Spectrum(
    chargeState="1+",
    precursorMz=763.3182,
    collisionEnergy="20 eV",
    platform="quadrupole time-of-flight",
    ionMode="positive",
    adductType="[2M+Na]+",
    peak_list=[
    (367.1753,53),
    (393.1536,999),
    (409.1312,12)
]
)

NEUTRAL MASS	370.1641
FORMULA	C19H22N4O4
FRAGMENTS	393.1536 C19H22N4NaO4+
